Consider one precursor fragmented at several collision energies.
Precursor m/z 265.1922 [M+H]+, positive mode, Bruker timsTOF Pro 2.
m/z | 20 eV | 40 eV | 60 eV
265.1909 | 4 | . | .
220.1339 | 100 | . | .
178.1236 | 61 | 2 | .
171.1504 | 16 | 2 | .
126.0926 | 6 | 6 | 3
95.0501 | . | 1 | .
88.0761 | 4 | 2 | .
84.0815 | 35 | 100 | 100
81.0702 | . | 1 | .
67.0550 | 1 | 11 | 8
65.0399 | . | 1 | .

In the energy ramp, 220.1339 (C13H18NO2+) starts as the base peak and 84.0815 (C5H10N+) ends as it.
Question: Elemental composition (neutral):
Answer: C15H24N2O2
Question: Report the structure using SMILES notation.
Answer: CCNC(=O)CC1CCCCN1C(=O)C1CC=CC1
